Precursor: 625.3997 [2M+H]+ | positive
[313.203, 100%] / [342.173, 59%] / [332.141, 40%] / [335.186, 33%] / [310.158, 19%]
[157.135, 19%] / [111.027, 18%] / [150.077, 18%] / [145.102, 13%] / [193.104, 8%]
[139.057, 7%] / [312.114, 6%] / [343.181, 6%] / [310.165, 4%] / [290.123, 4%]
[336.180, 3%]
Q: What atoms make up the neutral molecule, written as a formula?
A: C18H24N4O
Q: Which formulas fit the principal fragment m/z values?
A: 313.203 C18H25N4O+, 157.135 C8H17N2O+, 145.102 C11H13+
Q: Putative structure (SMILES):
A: CN(Cc1cnn(C)c1)C(=O)NC1CCCCc2ccccc21
Q: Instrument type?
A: Bruker timsTOF Pro 2
Q: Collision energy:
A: 20/40/60 eV combined
Q: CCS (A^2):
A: 250.2
